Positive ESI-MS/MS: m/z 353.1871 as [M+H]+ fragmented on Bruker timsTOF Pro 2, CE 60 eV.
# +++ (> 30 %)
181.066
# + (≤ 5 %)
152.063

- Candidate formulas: C21H24N2O3 (+3.2 ppm), C11H22F6N6 (-3.4 ppm), C18H28ClF3O (+5.0 ppm), C26H24O (-8.2 ppm), C14H29N2O6P (+9.9 ppm); 47 CHNOPSFCl formulas within 10 ppm
- Formula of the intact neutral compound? C21H24N2O3
- Groups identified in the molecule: amide, benzene ring
- Translate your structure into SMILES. CC(NC(=O)C1c2ccccc2Oc2ccccc21)C(=O)NC(C)(C)C
